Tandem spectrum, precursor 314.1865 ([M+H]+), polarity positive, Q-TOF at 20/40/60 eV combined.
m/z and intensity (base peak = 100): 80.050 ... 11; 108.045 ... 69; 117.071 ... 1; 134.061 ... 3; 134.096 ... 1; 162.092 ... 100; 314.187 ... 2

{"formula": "C18H23N3O2", "groups": "methoxy, secondary amine, pyridine", "smiles": "COc1cc(C(C)NCc2ccc(OCC3CC3)nc2)ccn1"}
